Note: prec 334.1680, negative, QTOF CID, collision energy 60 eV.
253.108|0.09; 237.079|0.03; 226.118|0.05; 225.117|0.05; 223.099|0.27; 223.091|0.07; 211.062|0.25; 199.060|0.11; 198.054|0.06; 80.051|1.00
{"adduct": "[M-H]-", "formula": "C19H21N5O", "fragments": "223.099 C13H11N4-; 211.062 C11H7N4O-; 80.051 C5H6N-", "smiles": "Cn1cccc1C(=O)Nc1cccc(-c2nnc3n2CCCCC3)c1", "name": "1-methyl-N-(3-{5H,6H,7H,8H,9H-[1,2,4]triazolo[4,3-a]azepin-3-yl}phenyl)-1H-pyrrole-2-carboxamide"}
